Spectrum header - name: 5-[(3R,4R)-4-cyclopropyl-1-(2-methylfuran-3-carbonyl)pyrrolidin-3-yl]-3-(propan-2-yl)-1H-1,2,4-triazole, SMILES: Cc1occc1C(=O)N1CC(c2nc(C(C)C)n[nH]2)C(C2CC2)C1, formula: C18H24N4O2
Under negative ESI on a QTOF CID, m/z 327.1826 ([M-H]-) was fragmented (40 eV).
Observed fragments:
<pre>
327.183(22%)
311.152(5%)
219.161(100%)
217.146(6%)
203.132(3%)
190.135(37%)
188.120(8%)
176.119(20%)
174.104(19%)
149.096(4%)
136.088(2%)
124.040(4%)
123.081(6%)
</pre>
